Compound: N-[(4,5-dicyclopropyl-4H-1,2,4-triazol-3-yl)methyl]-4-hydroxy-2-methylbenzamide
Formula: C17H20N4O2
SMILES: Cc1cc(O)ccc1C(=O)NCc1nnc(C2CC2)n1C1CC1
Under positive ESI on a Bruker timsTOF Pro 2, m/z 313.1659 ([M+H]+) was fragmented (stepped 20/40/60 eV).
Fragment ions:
30-100%	135.045 [C8H7O2+], 179.130 [C9H15N4+]
5-30%	77.039 [C6H5+], 79.055 [C6H7+], 107.050 [C7H7O+], 122.072 [C6H8N3+], 150.103 [C8H12N3+], 162.103 [C9H12N3+], 313.166 [C17H21N4O2+]
0-5%	68.050, 110.072 [C5H8N3+], 134.072 [C7H8N3+]
CCS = 179.7
